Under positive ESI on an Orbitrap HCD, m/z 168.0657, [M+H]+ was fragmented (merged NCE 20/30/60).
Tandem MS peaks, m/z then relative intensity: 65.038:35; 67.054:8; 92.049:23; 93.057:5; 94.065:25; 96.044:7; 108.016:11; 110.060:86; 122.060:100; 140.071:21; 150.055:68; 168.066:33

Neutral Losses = H2O (water) to 150.055; CH2O2 (formic acid (or H2O + CO)) to 122.060
Formula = C8H9NO3
Smiles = Cc1cccn(CC(=O)O)c1=O
Name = 2-(3-methyl-2-oxo-1,2-dihydropyridin-1-yl)acetic acid
